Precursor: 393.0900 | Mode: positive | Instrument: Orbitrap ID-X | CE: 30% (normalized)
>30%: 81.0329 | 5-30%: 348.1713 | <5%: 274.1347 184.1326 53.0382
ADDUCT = [M+H]+
NEUTRAL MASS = 392.0831
FORMULA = C21H16N2O4S
SMILES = COC(=O)c1ccc(C(=O)N(Cc2ccco2)c2nc3ccccc3s2)cc1
